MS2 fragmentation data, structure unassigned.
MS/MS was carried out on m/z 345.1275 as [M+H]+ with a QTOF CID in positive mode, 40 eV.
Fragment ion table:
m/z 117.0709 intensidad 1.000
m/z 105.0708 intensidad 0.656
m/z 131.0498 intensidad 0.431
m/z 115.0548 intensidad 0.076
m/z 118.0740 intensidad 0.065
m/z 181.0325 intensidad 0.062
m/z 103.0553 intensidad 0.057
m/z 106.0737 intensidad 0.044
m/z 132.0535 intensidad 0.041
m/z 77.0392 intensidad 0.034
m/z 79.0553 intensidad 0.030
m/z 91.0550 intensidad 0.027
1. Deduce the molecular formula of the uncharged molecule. C18H20N2O3S
2. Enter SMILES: NCc1ccc(CC(=O)NC2CS(=O)(=O)Cc3ccccc32)cc1
